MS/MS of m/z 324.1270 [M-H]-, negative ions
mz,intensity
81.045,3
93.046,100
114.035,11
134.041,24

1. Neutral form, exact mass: 325.1339
2. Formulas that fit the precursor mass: C17H16FN5O (+1.2 ppm), C16H21ClFN3O (-4.4 ppm), C12H19N7O2S (+6.7 ppm), C11H21ClFN5O3 (+7.9 ppm), C14H26ClFNO2P (-9.5 ppm); 39 CHNOPSFCl formulas within 10 ppm
3. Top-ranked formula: C17H16FN5O
4. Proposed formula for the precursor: C17H15FN5O-
5. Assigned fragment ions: 93.046 C5H5N2-
6. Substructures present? amide; benzene ring; pyrazole; aryl fluoride
7. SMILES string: Cc1nnccc1C(=O)NCCc1ccn(-c2ccc(F)cc2)n1
8. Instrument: Bruker timsTOF Pro 2
9. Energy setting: 60 eV
10. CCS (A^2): 184.8
